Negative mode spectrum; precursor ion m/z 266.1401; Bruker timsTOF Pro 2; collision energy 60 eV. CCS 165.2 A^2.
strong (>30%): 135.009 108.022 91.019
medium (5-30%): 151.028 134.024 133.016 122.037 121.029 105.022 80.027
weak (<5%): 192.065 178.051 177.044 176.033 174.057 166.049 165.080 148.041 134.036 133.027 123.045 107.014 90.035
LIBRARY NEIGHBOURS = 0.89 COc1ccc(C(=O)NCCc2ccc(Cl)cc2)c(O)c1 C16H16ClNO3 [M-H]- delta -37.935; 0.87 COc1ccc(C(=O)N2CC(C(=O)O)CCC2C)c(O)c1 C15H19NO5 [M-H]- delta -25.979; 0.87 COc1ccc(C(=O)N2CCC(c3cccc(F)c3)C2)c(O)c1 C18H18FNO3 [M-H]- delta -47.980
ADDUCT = [M-H]-
NEUTRAL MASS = 267.1471
CANDIDATE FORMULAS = C14H21NO4 (+1.2 ppm), C15H17N5 (-3.8 ppm), C9H22ClN5O2 (+4.4 ppm), C8H22N5O3P (+5.1 ppm); 11 CHNOPSFCl formulas within 10 ppm
FORMULA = C14H21NO4
SMILES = COc1ccc(C(=O)NC(C)(C)C(C)(C)O)c(O)c1
